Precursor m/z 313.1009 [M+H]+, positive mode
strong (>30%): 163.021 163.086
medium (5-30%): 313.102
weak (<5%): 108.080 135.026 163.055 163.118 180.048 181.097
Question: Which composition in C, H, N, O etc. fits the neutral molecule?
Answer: C17H16N2O2S
Question: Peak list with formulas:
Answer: 163.086 C9H11N2O+; 163.021 C9H7OS+
Question: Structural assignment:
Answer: Cc1ccccc1NC(=O)NCc1cc(-c2ccoc2)cs1
Question: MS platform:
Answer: Orbitrap ID-X
Question: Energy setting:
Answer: NCE 15%
